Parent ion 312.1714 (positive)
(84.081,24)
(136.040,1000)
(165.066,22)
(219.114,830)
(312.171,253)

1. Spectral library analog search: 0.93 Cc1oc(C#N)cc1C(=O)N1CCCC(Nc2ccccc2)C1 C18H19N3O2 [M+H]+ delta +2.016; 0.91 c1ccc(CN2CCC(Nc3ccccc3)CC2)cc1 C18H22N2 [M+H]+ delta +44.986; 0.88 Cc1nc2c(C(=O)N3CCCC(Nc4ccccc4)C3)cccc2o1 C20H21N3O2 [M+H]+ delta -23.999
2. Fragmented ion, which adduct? [M+H]+
3. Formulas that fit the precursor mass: C18H21N3O2 (+2.4 ppm), C17H26ClNO2 (-3.5 ppm), C10H26ClN7S (-5.7 ppm), C13H27FNO4P (-6.6 ppm), C11H26FN5S2 (+8.9 ppm); 24 CHNOPSFCl formulas within 10 ppm
4. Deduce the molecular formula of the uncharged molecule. C18H21N3O2
5. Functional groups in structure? amide, methoxy, aniline nitrogen, benzene ring, pyridine, piperidine
6. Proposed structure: COc1ncccc1C(=O)N1CCCC(Nc2ccccc2)C1
7. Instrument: Bruker timsTOF Pro 2
8. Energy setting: 20 eV
9. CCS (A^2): 171.7
